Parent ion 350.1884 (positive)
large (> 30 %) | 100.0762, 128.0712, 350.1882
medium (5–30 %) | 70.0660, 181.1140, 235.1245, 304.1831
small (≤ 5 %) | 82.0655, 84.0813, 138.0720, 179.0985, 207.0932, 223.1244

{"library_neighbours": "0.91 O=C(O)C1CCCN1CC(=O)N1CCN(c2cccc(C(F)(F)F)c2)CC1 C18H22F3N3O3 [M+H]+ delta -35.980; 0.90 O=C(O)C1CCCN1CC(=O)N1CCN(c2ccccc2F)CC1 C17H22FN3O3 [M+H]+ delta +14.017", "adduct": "[M+H]+", "formula": "C18H24FN3O3", "fragments": "304.1831 C17H23FN3O+, 235.1245 C13H16FN2O+, 181.1140 C10H14FN2+, 128.0712 C6H10NO2+, 100.0762 C5H10NO+, 70.0660 C4H8N+", "smiles": "C(CC(=O)N1CCN(c2ccc(F)cc2)CC1)N1CCCC1C(=O)O", "instrument": "Bruker timsTOF Pro 2", "collision_energy": "stepped 20/40/60 eV", "ccs": "182.8"}
